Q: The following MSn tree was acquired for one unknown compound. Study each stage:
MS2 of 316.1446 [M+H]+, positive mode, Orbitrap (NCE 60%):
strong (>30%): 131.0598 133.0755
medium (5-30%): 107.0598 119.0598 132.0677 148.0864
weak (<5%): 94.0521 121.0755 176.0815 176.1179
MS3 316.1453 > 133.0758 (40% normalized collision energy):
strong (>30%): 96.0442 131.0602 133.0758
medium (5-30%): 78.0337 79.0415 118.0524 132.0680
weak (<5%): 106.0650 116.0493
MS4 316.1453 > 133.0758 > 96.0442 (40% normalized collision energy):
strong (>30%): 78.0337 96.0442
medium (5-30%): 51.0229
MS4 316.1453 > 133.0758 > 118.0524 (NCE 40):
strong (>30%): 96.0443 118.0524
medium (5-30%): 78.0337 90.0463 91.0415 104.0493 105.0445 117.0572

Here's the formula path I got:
C17H19FN3O2+ -(C9H10FNO2)-> C8H9N2+ -(CH3)-> C7H6N2+
Formula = C17H18FN3O2
Smiles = CC(Oc1ccccc1F)C(=O)NC1CN(c2ccccn2)C1
